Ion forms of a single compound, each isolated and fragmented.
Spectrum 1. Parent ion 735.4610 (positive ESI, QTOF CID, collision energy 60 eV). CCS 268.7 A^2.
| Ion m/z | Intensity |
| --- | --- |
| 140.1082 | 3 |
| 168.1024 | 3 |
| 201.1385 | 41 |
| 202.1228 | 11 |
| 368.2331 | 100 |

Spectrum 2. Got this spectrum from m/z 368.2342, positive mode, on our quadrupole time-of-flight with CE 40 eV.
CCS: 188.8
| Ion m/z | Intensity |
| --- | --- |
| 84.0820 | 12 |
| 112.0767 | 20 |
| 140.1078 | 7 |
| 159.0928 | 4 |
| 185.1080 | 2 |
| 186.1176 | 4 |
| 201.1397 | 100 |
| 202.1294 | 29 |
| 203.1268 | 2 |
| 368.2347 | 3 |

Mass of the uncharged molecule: 367.2269 from 735.4610 as [2M+H]+; 367.2269 from 368.2342 as [M+H]+.
1. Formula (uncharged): C22H29N3O2
2. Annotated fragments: from the [2M+H]+ precursor, 368.2331 C22H30N3O2+, 201.1385 C13H17N2+, 168.1024 C9H14NO2+
3. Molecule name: N-[2-methyl-3-(propan-2-yl)quinolin-4-yl]-1-propanoylpiperidine-3-carboxamide
4. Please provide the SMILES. c1cccc2nc(C)c(C(C)C)c(NC(=O)C3CCCN(C(=O)CC)C3)c12
